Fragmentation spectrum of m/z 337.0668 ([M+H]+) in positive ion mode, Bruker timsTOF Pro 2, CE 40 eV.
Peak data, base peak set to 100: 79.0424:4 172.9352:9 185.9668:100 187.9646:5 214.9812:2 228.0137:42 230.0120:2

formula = C14H17BrN4O
name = 4-bromo-N-methyl-N-(2-methylpyridin-4-yl)-1-(propan-2-yl)-1H-pyrazole-3-carboxamide
smiles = Cc1cc(N(C)C(=O)c2nn(C(C)C)cc2Br)ccn1
